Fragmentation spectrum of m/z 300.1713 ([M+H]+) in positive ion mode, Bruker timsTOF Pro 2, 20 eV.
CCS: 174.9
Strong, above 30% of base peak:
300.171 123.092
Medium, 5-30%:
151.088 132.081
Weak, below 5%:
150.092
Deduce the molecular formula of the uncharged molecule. C17H21N3O2
Structure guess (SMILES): Cc1n[nH]c(C)c1C(C)C(=O)N1CC(CO)c2ccccc21
